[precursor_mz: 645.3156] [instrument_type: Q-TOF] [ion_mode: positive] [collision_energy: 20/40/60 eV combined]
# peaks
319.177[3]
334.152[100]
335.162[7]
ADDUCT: [2M+Na]+
NEUTRAL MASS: 311.1634
FORMULA: C18H21N3O2
